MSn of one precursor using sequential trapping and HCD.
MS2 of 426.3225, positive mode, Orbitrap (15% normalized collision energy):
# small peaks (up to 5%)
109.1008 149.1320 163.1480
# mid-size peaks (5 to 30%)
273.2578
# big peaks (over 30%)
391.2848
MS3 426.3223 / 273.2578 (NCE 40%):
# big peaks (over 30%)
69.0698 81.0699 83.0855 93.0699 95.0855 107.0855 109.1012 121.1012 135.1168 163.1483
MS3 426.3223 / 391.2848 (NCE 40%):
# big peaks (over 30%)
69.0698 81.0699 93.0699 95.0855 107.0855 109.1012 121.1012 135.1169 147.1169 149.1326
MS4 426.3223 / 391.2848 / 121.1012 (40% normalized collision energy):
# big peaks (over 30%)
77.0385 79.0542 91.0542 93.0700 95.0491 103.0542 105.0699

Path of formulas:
C24H44NO5+, minus C4H11NO5 gives C20H33+
C24H44NO5+, minus H5NO gives C24H39O4+, minus C15H26O4 gives C9H13+
adduct	[M+NH4]+
formula	C24H40O5
class	Diterpenoids
smiles	C=C1CCC2C(C)(C)C(O)CCC2(C)C1CCC(C)CCOC(=O)CCC(=O)O
name	4-((5-(6-Hydroxy-5,5,8a-trimethyl-2-methylenedecahydro-1-naphthalenyl)-3-methylpentyl)oxy)-4-oxobutanoic acid
